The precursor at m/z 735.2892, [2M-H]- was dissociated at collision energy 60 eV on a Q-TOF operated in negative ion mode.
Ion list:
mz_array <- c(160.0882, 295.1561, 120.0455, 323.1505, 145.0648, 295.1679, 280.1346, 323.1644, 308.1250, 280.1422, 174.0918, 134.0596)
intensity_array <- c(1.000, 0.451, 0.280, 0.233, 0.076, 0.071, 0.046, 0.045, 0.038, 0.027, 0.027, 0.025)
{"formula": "C19H20N4O4", "fragments": "295.1561 C17H19N4O-, 160.0882 C9H10N3-, 120.0455 C7H6NO-", "rdbe": "12", "smiles": "COc1ccc(C(NC(=O)c2cc(C)nc3c2c(C)nn3C)C(=O)O)cc1"}
